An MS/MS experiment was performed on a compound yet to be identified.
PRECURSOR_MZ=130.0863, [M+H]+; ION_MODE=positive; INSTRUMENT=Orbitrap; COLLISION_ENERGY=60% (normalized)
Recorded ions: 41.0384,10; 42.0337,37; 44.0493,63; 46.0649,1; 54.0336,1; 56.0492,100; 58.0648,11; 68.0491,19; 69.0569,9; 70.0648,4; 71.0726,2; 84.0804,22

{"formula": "C6H11NO2", "smiles": "CN(C)C1(C(=O)O)CC1"}
